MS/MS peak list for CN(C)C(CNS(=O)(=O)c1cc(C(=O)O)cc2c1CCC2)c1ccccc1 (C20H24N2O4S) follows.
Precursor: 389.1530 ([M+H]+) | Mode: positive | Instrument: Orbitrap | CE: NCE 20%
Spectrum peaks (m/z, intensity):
Small peaks (up to 5%) | 105.0695 [C8H9+],161.0600 [C10H9O2+],283.0788 [C17H15O2S+]
Mid-size peaks (5 to 30%) | 118.0647 [C8H8N+],134.0596,148.1117 [C10H14N+],179.0700,225.0215 [C10H9O4S+]
Big peaks (over 30%) | 46.0649 [C2H8N+],119.0725 [C8H9N+],344.0949 [C18H18NO4S+],389.1525 [C20H25N2O4S+]
